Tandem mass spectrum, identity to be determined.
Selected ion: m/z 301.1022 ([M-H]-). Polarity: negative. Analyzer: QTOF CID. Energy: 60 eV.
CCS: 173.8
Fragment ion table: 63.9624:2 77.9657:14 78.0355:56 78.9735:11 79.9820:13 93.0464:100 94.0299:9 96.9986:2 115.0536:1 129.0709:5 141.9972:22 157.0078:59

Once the [M-H]- adduct is accounted for, M = 301.1022 + 1.0073 = 302.1095 Da.
The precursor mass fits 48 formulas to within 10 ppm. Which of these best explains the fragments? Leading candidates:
C7H20FN6O2PS +1.5 ppm, 96%
C13H19FN2O3S -1.9 ppm, 100%
C16H18N2O2S +1.9 ppm, 100%
C11H13F3N6O -2.7 ppm, 86%
C11H19ClN6S +4.7 ppm, 86%
Coverage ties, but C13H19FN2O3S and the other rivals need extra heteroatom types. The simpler C16H18N2O2S is right (+1.9 ppm; RDBE 9).
Breaking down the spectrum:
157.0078 C5H5N2O2S-, loss of C11H12
141.9972 C5H4NO2S-, loss of C11H13N
129.0709 C10H9-, loss of C6H8N2O2S
79.9820 H2NO2S-, loss of C16H15N
78.9735 HNO2S-, loss of C16H16N
78.0355 C5H4N-, loss of C11H13NO2S
77.9657 NO2S-, loss of C16H17N
Substructure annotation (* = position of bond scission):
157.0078 *NS(=O)(=O)c1cccnc1
141.9972 *S(=O)(=O)c1cccnc1
129.0709 *C1(C)Cc2ccccc2C1
79.9820 *NS(*)(=O)=O
Structure: CC1(CNS(=O)(=O)c2cccnc2)Cc2ccccc2C1 (C16H18N2O2S).
